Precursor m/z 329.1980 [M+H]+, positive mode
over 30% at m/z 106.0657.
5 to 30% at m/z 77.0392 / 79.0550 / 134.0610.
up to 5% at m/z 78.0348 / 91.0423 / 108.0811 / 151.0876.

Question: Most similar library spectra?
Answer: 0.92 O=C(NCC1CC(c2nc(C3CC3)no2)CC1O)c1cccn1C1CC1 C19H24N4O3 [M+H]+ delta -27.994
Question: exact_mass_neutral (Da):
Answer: 328.1899
Question: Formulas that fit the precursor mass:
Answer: C18H24N4O2 (+2.4 ppm), C10H29ClN8S (-5.2 ppm), C11H29N4O5P (+9.6 ppm); 30 CHNOPSFCl formulas within 10 ppm
Question: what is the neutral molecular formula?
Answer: C18H24N4O2
Question: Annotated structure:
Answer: CCc1nnc(CC2CCC(NC(=O)c3ccc(C)nc3C)C2)o1
Question: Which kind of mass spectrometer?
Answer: Bruker timsTOF Pro 2
Question: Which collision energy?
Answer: 60 eV
Question: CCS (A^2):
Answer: 182.7
